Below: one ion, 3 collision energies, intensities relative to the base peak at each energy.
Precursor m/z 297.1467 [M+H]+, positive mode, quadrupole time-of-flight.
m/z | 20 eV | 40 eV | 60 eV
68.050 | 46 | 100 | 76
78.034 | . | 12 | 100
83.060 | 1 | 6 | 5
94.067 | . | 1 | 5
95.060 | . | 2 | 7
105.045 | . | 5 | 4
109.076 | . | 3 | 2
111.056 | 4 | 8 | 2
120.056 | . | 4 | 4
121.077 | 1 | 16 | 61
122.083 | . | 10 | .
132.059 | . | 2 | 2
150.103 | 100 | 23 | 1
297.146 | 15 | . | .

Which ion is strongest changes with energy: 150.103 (C8H12N3+) at the low end, 78.034 (C5H4N+) at the high end.
{"formula": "C15H16N6O", "smiles": "c1cccc(-c2noc(CN3CC(n4cc(C)cn4)C3)n2)n1"}
